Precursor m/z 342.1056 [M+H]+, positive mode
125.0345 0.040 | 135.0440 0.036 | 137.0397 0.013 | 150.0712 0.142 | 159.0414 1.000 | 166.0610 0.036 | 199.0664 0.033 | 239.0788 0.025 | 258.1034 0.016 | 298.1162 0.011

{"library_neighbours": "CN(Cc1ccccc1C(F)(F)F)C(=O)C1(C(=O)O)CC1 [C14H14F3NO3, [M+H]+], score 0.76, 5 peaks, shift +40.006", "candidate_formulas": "C15H14F3N3O3 (-1.2 ppm), C7H16ClF4N7O2 (-2.0 ppm), C23H16ClN (+3.5 ppm), C10H12FN9O4 (-3.8 ppm), C11H24N3O3PS2 (-3.9 ppm); 42 CHNOPSFCl formulas within 5 ppm", "formula": "C15H14F3N3O3", "fragments": "159.0414 C8H6F3+; 150.0712 C9H9FN+; 125.0345 C5H5N2O2+", "rdbe": "9", "groups": "carboxylic acid; amide; benzene ring; pyrazole; trifluoromethyl", "smiles": "CN(Cc1ccccc1C(F)(F)F)C(=O)Cn1cc(C(=O)O)cn1", "instrument": "Orbitrap ID-X", "collision_energy": "NCE 30"}
